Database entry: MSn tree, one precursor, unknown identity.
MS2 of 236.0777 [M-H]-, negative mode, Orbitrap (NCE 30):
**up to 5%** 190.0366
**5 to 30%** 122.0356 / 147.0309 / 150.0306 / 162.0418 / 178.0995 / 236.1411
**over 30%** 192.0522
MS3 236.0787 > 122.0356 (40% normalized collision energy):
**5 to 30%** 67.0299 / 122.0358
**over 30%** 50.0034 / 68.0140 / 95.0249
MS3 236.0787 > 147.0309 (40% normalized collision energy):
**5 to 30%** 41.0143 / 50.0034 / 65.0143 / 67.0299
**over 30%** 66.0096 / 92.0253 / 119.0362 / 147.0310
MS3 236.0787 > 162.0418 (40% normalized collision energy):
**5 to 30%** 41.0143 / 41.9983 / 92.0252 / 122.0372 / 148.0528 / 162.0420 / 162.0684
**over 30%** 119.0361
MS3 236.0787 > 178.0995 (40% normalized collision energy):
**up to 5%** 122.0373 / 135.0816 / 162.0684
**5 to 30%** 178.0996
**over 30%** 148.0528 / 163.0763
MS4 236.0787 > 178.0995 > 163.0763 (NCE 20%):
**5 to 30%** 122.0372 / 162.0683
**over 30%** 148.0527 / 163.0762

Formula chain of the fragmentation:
C9H10N5O3- -(C3H7NO2)-> C6H3N4O-
C9H10N5O3- -(C3H6O2)-> C6H4N5O-
formula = C9H11N5O3
smiles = n1c(C(O)C(C)O)cnc2[nH]c(N)nc(=O)c12
name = (1R,2S)-1-(4-hydroxy-2-imino-1H-pteridin-6-yl)propane-1,2-diol
